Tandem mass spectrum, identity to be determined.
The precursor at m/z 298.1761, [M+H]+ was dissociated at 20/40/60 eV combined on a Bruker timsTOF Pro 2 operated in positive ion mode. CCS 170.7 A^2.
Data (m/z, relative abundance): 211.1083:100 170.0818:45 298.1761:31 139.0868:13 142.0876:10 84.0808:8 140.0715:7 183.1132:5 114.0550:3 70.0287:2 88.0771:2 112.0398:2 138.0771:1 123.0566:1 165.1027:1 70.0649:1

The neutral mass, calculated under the [M+H]+ assumption, is 298.1761 - 1.0073 = 297.1688 Da.
The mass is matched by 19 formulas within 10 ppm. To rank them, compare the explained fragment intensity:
C14H23N3O4 -0.1 ppm, 94%
C12H25F2N3OS +0.6 ppm, 78%
C9H24ClN7O2 +2.8 ppm, 78%
C8H24N7O3P +3.4 ppm, 61%
Highest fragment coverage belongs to C14H23N3O4, which deviates by -0.1 ppm and has RDBE 5.
Explained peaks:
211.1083 C10H15N2O3+, loss of morpholine (C4H9NO)
170.0818 C8H12NO3+, loss of C6H12N2O
142.0876 C7H12NO2+, loss of C7H12N2O2
139.0868 C7H11N2O+, loss of C7H13NO3
84.0808 C5H10N+, loss of C9H14N2O4
Bond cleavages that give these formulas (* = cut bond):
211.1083 *C(=O)CCC(=O)N1CCCNC(=O)C1C
170.0818 *C(=O)CCC(=O)N1CCOCC1
142.0876 *CCC(=O)N1CCOCC1
These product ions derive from CC1C(=O)NCCCN1C(=O)CCC(=O)N1CCOCC1, molecular formula C14H23N3O4.
